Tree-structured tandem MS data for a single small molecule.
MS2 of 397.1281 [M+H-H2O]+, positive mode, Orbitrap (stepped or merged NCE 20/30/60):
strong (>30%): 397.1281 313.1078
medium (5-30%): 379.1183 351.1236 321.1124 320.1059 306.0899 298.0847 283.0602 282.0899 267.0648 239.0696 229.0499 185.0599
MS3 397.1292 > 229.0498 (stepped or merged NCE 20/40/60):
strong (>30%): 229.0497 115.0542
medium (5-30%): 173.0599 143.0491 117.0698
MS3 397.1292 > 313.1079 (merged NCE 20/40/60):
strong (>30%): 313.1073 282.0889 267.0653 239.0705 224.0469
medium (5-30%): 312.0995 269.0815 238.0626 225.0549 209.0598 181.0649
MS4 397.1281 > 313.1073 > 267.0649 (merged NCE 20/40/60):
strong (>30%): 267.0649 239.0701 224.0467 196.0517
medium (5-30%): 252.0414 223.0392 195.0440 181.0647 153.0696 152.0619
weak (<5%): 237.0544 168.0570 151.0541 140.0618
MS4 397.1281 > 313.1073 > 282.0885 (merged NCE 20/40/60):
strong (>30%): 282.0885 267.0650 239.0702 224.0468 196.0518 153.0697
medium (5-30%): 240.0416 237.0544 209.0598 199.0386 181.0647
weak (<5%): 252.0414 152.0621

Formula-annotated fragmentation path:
C22H21O7+ -(C9H12O3)-> C13H9O4+
C22H21O7+ -(C4H4O2)-> C18H17O5+ -(C2H6O)-> C16H11O4+
C22H21O7+ -(C4H4O2)-> C18H17O5+ -(CH3O)-> C17H14O4+
{"formula": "C22H22O8", "np_class": "Shikimates and Phenylpropanoids / Lignans / Arylnaphthalene and aryltetralin lignans", "smiles": "COc1cc(C2c3cc4c(cc3C(O)C3COC(=O)C23)OCO4)cc(OC)c1OC", "name": "(-)-epipodophyllotoxin", "main_family": "Berberidaceae"}
